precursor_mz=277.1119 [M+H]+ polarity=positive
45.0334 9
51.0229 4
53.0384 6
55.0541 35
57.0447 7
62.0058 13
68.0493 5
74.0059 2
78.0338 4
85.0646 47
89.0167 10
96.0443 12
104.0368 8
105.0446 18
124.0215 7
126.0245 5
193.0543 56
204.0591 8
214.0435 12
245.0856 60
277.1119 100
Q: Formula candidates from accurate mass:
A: C13H16N4OS (+0.5 ppm), C8H19F2N2O4P (-1.5 ppm), C9H19ClF2N2O3 (-2.2 ppm); 11 CHNOPSFCl formulas within 5 ppm
Q: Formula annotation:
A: C13H16N4OS
Q: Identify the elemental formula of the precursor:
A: C13H17N4OS+
Q: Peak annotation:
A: 245.0856 C12H13N4S+; 214.0435 C11H8N3S+; 204.0591 C10H10N3S+; 193.0543 C8H9N4S+; 96.0443 C5H6NO+; 85.0646 C5H9O+; 55.0541 C4H7+; 45.0334 C2H5O+
Q: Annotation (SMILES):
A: c1cccnc1-c1nnc(N(C)C2CC(OC)C2)s1
Q: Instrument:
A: Orbitrap ID-X, MSn scans merged into one pseudo-MS2
Q: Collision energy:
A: stepped or merged NCE 20/30/40/60
